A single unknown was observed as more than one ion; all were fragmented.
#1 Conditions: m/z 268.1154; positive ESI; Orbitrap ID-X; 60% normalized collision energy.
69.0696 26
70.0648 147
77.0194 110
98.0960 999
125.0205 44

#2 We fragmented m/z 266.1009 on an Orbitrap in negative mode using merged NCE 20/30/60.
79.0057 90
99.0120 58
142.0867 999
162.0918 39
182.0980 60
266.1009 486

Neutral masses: 267.1081 from 268.1154 as [M+H]+, 267.1082 from 266.1009 as [M-H]-.
formula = C11H16F3NO3
fragments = from the [M-H]- precursor, 182.0980 C10H13FNO-, 162.0918 C10H12NO-, 142.0867 C7H12NO2-, 79.0057 C4HNO-
smiles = CC1(C(=O)O)CCCN(C(=O)CCC(F)(F)F)C1
name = 3-methyl-1-(4,4,4-trifluorobutanoyl)piperidine-3-carboxylic acid
